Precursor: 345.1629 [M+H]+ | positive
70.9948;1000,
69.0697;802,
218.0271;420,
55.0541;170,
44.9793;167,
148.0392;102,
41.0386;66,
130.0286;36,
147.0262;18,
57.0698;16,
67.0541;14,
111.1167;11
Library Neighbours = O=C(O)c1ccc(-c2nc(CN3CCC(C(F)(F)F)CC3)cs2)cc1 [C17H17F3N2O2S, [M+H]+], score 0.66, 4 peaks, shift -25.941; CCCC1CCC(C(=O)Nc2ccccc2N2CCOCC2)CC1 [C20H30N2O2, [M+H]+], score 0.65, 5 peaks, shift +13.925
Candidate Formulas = C19H24N2O2S (-0.7 ppm), C16H25FN2O3S (-4.0 ppm), C20H25O3P (+4.3 ppm); 30 CHNOPSFCl formulas within 5 ppm
Formula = C19H24N2O2S
Fragments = 218.0271 C11H8NO2S+, 69.0697 C5H9+, 55.0541 C4H7+, 41.0386 C3H5+
Smiles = CC1(C)CCCCC1NCc1csc(-c2cccc(C(=O)O)c2)n1
Instrument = Orbitrap ID-X
Collision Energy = NCE 60%
